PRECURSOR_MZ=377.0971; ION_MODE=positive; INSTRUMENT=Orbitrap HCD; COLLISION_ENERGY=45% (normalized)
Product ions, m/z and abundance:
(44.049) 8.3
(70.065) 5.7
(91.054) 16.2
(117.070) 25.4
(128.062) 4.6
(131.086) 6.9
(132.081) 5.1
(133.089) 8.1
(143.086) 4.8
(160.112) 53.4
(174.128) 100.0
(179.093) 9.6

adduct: [M+H]+
formula: C17H21BrN4O
smiles: CN1CC(Nc2cnn(C)c(=O)c2Br)CC(c2ccccc2)C1
